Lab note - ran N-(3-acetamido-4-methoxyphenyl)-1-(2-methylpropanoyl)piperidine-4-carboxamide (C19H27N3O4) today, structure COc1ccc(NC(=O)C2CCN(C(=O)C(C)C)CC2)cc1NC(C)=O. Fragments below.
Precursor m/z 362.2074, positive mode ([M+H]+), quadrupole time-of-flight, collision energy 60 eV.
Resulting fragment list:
68.0493 = 2 C4H6N+
77.0394 = 4 C6H5+
82.0658 = 4 C5H8N+
84.0449 = 2 C4H6NO+
84.0813 = 85 C5H10N+
94.0660 = 22 C6H8N+
107.0612 = 2 C6H7N2+
108.0687 = 3 C6H8N2+
112.0767 = 100 C6H10NO+
123.0567 = 3 C6H7N2O+
124.0640 = 20 C6H8N2O+
139.0874 = 16 C7H11N2O+
174.0795 = 2 C10H10N2O+
Collision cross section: 182.8
